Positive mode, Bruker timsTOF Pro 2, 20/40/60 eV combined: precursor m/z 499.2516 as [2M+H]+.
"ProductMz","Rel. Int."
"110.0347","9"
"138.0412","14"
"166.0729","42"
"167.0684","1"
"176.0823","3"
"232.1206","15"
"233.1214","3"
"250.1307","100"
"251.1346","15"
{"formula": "C11H15N5O2", "smiles": "CCn1nnc2c(=O)n(CC3(O)CCC3)cnc21"}
